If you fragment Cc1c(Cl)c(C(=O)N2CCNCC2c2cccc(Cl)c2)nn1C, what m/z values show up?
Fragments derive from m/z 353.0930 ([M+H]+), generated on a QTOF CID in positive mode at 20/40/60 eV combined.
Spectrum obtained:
87.9953:3
156.0328:64 = C6H7ClN3+
157.0174:65
200.0589:100 = C8H11ClN3O+
335.0831:4 = C16H17Cl2N4+
336.0706:4
353.0934:24 = C16H19Cl2N4O+
CCS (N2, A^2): 181.6
